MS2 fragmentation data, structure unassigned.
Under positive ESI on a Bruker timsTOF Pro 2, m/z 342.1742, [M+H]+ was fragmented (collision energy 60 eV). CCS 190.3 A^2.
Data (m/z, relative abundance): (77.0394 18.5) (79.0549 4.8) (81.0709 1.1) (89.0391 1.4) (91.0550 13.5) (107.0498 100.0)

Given [M+H]+, one obtains M = 342.1742 - 1.0073 = 341.1669 Da.
37 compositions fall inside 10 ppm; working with C17H27NO4S (+2.5 ppm; RDBE 5).
Assign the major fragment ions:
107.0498 C7H7O+, loss of C10H21NO3S
91.0550 C7H7+, loss of C10H21NO4S; benzyl/tropylium
79.0549 C6H7+, loss of C11H21NO4S
77.0394 C6H5+, loss of C11H23NO4S; phenyl
Pieces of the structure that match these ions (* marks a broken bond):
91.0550 *Cc1ccc(*)cc1
79.0549 *c1ccc(*)cc1
77.0394 *c1ccc(*)cc1
Structure: CC(C)CC1COCC1NCc1ccc(S(=O)(=O)CCO)cc1 (C17H27NO4S).
